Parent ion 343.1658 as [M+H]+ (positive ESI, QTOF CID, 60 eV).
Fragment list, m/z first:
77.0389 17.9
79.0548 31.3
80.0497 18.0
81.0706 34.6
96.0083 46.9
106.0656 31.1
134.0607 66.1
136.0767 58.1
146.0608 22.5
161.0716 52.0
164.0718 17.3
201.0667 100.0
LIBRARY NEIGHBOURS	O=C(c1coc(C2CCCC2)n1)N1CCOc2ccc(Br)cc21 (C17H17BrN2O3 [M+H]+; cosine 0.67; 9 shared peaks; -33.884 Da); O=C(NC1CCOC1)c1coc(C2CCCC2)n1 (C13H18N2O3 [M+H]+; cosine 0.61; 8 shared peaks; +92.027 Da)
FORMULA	C19H22N2O4
FRAGMENTS	201.0667 C11H9N2O2+, 161.0716 C9H9N2O+, 136.0767 C8H10NO+, 134.0607 C8H8NO+, 96.0083 C4H2NO2+
DIAGNOSTIC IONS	77.0389 = phenyl
SMILES	CCOC(=O)c1ccccc1N(C)C(=O)c1coc(C2CCCC2)n1
